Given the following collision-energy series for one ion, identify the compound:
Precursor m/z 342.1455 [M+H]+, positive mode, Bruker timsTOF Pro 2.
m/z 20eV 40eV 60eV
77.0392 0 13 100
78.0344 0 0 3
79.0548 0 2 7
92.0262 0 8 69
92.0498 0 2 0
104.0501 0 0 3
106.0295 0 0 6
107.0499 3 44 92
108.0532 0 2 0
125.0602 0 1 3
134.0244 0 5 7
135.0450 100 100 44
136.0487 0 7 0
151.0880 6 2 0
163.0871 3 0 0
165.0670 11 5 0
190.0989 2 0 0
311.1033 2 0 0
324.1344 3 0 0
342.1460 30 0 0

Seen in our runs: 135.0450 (C8H7O2+) tops the low-energy scan, 77.0392 (C6H5+) tops the high-energy scan.
- Assign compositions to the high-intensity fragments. 165.0670 C8H9N2O2+, 135.0450 C8H7O2+, 107.0499 C7H7O+, 77.0392 C6H5+
- Elemental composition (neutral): C18H19N3O4
- Please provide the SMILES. CNC(=O)c1ncoc1C1C2CC1N(C(=O)c1cccc(OC)c1)C2
